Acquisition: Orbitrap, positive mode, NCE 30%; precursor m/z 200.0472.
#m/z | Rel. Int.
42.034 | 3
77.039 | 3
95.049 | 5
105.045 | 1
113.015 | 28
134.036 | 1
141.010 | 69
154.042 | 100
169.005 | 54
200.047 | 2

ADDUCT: [M+H]+
FORMULA: C9H10ClNO2
SMILES: CNC(C(=O)O)c1ccccc1Cl
